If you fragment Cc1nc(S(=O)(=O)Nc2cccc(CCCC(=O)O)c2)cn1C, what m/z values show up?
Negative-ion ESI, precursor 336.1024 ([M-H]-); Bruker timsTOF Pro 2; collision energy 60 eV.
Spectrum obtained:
105.058=100
95.061=91
95.025=50
159.025=30
63.962=20
131.063=14
184.087=11
130.065=11
106.066=10
184.090=10
96.035=8
159.020=8
158.013=8
107.049=6
134.096=5
94.053=4
129.056=4
276.080=3
117.045=3
Ion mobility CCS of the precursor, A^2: 173.1
